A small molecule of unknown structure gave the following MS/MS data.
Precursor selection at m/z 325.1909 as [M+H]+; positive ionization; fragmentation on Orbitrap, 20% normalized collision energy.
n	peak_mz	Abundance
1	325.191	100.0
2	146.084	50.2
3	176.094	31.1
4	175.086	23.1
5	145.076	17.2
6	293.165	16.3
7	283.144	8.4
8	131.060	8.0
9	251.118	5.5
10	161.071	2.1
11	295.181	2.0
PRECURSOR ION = C20H25N2O2+
NEUTRAL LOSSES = CH4O (methanol) to 293.165; C3H6 (propene) to 283.144
FORMULA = C20H24N2O2
GROUPS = methoxy; benzene ring; imidazole
SMILES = c1cccc2c1nc(COc1cc(C)ccc1C(C)C)n2COC
